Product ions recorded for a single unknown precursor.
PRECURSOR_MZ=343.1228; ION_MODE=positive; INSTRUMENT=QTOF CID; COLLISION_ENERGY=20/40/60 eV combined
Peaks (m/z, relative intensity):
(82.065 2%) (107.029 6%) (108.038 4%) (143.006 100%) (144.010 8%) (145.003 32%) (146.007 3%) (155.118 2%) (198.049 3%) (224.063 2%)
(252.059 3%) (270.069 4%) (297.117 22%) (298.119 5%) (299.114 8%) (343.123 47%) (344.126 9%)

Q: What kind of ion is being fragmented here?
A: [M+H]+
Q: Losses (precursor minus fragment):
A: CH2O2 (formic acid (or H2O + CO)) to 297.117
Q: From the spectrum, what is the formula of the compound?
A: C16H20ClFN2O3
Q: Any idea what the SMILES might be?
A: C(=O)(C1CCC(C(=O)O)N(Cc2ccc(Cl)cc2F)C1)N(C)C
